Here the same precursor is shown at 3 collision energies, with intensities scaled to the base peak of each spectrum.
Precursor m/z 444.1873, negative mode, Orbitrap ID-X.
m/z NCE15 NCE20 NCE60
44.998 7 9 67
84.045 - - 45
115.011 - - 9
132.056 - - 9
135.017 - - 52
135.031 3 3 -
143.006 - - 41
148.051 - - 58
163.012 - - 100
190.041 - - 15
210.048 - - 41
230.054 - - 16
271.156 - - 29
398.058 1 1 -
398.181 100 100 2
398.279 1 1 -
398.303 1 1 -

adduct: [M+HCOO]-
fragments: 398.181 C18H23F3N5O2-; 271.156 C15H19N4O-; 148.051 C7H6N3O-; 84.045 C4H6NO-
formula: C18H24F3N5O2
smiles: O=C(Nc1cn(CC(F)(F)F)nc1C1CC1)N1CCC(N2CCCC2=O)CC1
